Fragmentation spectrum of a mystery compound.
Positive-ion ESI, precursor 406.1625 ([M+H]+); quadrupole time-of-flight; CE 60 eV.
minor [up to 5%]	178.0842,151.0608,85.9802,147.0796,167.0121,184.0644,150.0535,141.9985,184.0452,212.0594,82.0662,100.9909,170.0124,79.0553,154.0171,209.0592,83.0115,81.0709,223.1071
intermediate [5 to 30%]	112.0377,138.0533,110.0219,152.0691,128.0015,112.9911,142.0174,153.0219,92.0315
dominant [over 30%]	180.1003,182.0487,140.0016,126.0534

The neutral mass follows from [M+H]+ as 406.1625 - 1.0073 = 405.1552 Da.
Taking C17H23ClF3N5O from the 130 candidates at 10 ppm (+2.2 ppm error, RDBE 7).
Annotated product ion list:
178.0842 C8H11F3N+, loss of C9H13ClN4O
167.0121 C6H4ClN4+, loss of C11H20F3NO
153.0219 C7H6ClN2+, loss of C10H18F3N3O
128.0015 C4H3ClN3+, loss of C13H21F3N2O
110.0219 C3H3F3N+, loss of C14H21ClN4O
92.0315 C3H4F2N+, loss of C14H20ClFN4O
The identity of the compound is O=C(NCC1CCN(CC(F)(F)F)CC1)c1nc(N2CCCC2)ncc1Cl, formula C17H23ClF3N5O.
